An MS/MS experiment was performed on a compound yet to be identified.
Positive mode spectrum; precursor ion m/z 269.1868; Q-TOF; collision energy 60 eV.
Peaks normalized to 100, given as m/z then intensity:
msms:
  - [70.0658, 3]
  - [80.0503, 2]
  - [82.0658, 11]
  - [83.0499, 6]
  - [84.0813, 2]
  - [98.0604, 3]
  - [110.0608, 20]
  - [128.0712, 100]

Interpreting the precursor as [M+H]+ gives M = 269.1868 - 1.0073, i.e. 268.1795 Da.
Within 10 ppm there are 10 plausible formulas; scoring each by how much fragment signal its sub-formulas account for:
C7H24N8OS +0.5 ppm, 4%
C11H25FN2O4 -1.2 ppm, 15%
C14H24N2O3 +3.1 ppm, 100%
C12H21FN6 -6.2 ppm, 14%
C7H21FN8O2 +8.8 ppm, 18%
C14H24N2O3 (+3.1 ppm, RDBE 4) gives the best fit to the product ions.
Assigned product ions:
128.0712 C6H10NO2+, loss of C8H15NO
110.0608 C6H8NO+, loss of C8H17NO2
83.0499 C5H7O+, loss of C9H18N2O2
82.0658 C5H8N+, loss of C9H17NO3
70.0658 C4H8N+, loss of C10H17NO3; pyrrolinium (proline/pyrrolidine immonium)
Give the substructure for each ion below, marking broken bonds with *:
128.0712 *CN1CCC(C(=O)O)C1
82.0658 *CN1CCC(*)C1
70.0658 *C1CCN(*)C1
So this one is 1-{[(2-methylcyclohexyl)carbamoyl]methyl}pyrrolidine-3-carboxylic acid, C14H24N2O3, with SMILES CC1CCCCC1NC(=O)CN1CCC(C(=O)O)C1.
